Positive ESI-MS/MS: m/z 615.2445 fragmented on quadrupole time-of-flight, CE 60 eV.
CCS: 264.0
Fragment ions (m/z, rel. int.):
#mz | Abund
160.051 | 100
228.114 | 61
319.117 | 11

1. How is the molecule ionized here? [2M+Na]+
2. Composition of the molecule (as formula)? C16H16N4O2
3. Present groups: amide; benzene ring; imidazole
4. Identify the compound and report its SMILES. O=C(Nc1nc2ccccc2n1C1CCCC1)c1ccon1
